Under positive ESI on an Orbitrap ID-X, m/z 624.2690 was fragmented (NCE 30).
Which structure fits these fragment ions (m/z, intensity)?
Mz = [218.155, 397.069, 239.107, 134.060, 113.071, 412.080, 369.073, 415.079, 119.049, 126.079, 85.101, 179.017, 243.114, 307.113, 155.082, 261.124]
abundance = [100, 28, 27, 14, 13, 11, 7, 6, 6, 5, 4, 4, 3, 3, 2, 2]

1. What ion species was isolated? [M+H]+
2. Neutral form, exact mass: 623.2600
3. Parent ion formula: C32H42N5O4S2+
4. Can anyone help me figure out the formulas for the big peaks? 243.114 C14H15N2O2+, 218.155 C14H20NO+, 134.060 C8H8NO+, 126.079 C6H10N2O+, 119.049 C8H7O+, 113.071 C5H9N2O+, 85.101 C6H13+
5. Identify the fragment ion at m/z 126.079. C6H10N2O+
6. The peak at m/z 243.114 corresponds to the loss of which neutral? C18H27N3O2S2
7. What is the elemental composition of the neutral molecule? C32H41N5O4S2
8. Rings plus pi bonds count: 15
9. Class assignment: Benzenoids > Benzene and substituted derivatives > Toluenes
10. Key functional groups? amide; methoxy; secondary amine; benzene ring; piperazine; thiazole
11. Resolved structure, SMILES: COc1cc(C)c(Sc2cnc(NC(=O)c3ccc(CNC(C)C(C)(C)C)cc3)s2)cc1C(=O)N1CCN(C(C)=O)CC1
